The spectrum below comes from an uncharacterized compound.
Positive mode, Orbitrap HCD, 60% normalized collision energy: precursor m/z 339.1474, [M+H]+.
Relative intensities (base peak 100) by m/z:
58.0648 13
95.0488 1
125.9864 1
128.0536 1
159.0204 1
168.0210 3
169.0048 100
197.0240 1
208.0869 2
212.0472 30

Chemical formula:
C17H23ClN2O3
Connectivity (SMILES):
O=C(c1ccc(OC)c(Cl)c1)N1CCOC12CCN(CC)CC2
